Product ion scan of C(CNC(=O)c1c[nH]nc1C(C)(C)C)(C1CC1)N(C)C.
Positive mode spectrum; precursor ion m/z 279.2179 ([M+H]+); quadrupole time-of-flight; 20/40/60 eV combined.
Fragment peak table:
[
(279.2188 18) C15H27N4O+
(234.1606 39) C13H20N3O+
(151.0878 100) C8H11N2O+
(136.0640 9) C7H8N2O+
(135.0561 3) C7H7N2O+
(109.0409 2) C5H5N2O+
(108.0691 3) C6H8N2+
(95.0251 10) C4H3N2O+
]
